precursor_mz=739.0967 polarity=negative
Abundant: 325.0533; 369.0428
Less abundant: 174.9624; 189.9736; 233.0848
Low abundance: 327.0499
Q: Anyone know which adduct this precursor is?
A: [2M-H]-
Q: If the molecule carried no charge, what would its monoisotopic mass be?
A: 370.0503
Q: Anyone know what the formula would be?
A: C14H15ClN4O4S
Q: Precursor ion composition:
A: C28H29Cl2N8O8S2-
Q: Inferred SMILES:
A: O=C(O)c1ccc(Cl)cc1S(=O)(=O)N1CCCC(n2ccnn2)C1
Q: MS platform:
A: Bruker timsTOF Pro 2
Q: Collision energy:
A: stepped 20/40/60 eV
Q: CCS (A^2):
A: 249.5
